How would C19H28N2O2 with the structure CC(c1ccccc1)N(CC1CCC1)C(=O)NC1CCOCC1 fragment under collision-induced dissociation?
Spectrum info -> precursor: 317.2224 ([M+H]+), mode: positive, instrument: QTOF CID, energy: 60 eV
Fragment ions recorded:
77.0385 (int. 0.306)
79.0544 (int. 0.270)
103.0544 (int. 0.247)
105.0701 (int. 1.000)
